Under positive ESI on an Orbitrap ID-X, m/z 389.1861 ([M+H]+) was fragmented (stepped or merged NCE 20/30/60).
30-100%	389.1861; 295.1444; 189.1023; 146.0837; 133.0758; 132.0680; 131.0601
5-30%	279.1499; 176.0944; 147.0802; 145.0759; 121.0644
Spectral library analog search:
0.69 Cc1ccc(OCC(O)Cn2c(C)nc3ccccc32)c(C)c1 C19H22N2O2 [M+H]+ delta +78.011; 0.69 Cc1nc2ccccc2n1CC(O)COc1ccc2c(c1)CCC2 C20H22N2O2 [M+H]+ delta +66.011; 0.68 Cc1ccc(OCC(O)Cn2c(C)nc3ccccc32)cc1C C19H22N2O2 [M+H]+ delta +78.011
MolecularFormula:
C24H24N2O3
MS2 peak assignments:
295.1444 C18H19N2O2+, 189.1023 C11H13N2O+, 147.0802 C10H11O+, 146.0837 C9H10N2+, 145.0759 C9H9N2+, 133.0758 C8H9N2+, 132.0680 C8H8N2+, 131.0601 C8H7N2+
Annotation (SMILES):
Cc1ccc(OCC(O)Cn2c(COc3ccccc3)nc3ccccc32)cc1
